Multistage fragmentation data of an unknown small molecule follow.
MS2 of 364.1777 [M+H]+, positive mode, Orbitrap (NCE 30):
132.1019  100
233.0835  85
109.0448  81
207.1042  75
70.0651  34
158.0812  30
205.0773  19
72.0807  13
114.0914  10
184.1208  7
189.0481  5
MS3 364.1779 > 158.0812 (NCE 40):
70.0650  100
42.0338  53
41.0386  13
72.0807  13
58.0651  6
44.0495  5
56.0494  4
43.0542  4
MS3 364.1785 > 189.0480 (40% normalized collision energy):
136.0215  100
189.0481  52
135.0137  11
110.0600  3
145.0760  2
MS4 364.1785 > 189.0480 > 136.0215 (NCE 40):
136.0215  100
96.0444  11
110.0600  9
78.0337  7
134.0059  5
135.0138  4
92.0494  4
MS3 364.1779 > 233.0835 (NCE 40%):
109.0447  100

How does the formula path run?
C17H23FN5O3+ -(C10H11FN4)-> C7H12NO3+
C17H23FN5O3+ -(C6H13NO2)-> C11H10FN4O+
FORMULA	C17H22FN5O3
SMILES	Cc1c(NC(=O)N2CC(C)OC(CO)C2)nnn1Cc1cccc(F)c1
